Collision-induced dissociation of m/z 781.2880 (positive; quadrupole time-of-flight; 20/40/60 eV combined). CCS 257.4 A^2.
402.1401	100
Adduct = [2M+Na]+
Neutral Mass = 379.1508
Formula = C19H20F3N3O2
Precursor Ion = C38H40F6N6NaO4+
